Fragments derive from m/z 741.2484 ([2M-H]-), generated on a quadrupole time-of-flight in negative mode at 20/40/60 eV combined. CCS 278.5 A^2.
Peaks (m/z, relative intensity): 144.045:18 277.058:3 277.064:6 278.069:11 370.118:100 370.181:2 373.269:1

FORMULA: C22H17N3O3
RDBE: 16
SMILES: O=C(Nc1cccc(OCc2ccccn2)c1)c1c[nH]c(=O)c2ccccc12
NAME: 1-oxo-N-{3-[(pyridin-2-yl)methoxy]phenyl}-1,2-dihydroisoquinoline-4-carboxamide
